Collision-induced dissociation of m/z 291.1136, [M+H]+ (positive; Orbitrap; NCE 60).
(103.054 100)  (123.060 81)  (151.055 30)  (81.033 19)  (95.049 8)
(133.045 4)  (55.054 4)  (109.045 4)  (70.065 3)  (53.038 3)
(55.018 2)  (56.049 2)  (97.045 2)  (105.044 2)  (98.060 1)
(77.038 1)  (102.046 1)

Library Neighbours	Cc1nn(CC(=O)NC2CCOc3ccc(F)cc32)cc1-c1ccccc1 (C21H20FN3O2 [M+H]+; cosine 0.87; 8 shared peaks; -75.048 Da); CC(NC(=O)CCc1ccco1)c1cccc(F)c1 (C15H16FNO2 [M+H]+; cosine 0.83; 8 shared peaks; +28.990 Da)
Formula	C15H15FN2O3
Fragments	151.055 C9H8FO+, 123.060 C8H8F+, 103.054 C8H7+
Diagnostic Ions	109.045 = fluorobenzyl
Smiles	O=C(NCc1ccoc1)NC1CCOc2ccc(F)cc21
